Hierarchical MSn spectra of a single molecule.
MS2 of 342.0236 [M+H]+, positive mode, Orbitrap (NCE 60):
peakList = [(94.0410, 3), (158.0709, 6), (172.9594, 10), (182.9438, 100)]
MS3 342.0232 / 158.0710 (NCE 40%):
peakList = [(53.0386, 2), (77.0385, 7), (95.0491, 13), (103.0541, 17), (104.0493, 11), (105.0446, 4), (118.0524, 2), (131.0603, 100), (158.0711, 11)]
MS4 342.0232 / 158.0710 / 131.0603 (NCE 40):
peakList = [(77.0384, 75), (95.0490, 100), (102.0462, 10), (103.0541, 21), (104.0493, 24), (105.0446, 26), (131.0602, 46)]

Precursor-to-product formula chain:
C16H13BrN3O+, minus C7H5BrO gives C9H8N3+, minus CHN gives C8H7N2+
Q: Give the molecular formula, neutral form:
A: C16H12BrN3O
Q: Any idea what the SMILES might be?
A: O=C(Nc1ccc(-c2ccn[nH]2)cc1)c1ccc(Br)cc1
